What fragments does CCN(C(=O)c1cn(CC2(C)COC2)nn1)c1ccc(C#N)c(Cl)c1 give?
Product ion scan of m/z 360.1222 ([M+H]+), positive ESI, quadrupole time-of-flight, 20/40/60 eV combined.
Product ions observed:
360.1230 78 C17H19ClN5O2+
297.1455 10
267.1374 9
266.1305 13
262.0751 12
260.0596 42
233.0485 13
226.0980 15
225.0911 13
221.0712 10
221.0485 21
196.0519 23
185.0709 10
183.0562 9
180.0774 100 C8H10N3O2+
158.0487 11
155.0610 10 C10H7N2+
142.0540 10
112.0760 11
85.0656 13 C5H9O+
